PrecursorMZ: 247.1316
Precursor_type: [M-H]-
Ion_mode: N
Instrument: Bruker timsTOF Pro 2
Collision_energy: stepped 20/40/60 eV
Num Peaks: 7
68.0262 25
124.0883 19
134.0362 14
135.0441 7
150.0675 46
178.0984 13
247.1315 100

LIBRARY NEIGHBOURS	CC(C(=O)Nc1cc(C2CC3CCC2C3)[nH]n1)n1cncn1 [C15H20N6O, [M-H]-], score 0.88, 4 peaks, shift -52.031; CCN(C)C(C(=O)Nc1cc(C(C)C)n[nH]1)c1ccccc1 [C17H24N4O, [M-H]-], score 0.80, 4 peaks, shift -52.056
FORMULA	C11H16N6O
FRAGMENTS	178.0984 C9H12N3O-; 150.0675 C7H8N3O-; 134.0362 C6H4N3O-; 124.0883 C6H10N3-; 68.0262 C2H2N3-
SMILES	CC(C)c1cc(NC(=O)C(C)n2cncn2)[nH]n1
